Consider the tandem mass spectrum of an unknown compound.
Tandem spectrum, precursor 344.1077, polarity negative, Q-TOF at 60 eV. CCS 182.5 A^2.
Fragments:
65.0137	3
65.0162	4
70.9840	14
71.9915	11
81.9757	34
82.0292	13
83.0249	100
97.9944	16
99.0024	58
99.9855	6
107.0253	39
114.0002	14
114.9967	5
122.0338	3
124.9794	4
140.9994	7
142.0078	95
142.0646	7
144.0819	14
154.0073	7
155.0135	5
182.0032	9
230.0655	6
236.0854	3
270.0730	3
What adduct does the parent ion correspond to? [M-H]-
What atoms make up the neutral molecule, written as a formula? C17H19N3O3S
Detected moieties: amide; alcohol; benzene ring; pyrrolidine; thiazole
Any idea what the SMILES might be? CC(=O)Nc1nc(C(=O)N2CCC(CO)(c3ccccc3)C2)cs1
